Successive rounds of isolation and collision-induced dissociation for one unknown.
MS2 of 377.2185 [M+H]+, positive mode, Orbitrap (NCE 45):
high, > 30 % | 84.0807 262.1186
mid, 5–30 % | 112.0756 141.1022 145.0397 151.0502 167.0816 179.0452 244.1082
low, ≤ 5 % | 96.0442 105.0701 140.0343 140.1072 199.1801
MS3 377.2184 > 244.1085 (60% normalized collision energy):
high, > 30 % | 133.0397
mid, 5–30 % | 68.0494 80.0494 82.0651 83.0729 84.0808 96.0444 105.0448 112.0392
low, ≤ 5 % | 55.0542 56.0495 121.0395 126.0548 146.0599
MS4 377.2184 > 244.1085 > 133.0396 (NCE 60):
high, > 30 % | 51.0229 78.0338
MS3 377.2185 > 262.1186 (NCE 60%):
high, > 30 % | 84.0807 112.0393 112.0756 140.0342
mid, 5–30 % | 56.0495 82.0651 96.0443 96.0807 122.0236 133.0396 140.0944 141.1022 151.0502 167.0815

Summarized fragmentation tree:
C19H29N4O4+ -(C6H15NO2)-> C13H14N3O2+ -(C6H9NO)-> C7H5N2O+
C19H29N4O4+ -(C6H13NO)-> C13H16N3O3+
1. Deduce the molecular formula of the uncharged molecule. C19H28N4O4
2. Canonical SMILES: CC1CN(CC2CCCN2C(=O)CNC(=O)c2ncccc2O)CC(C)O1
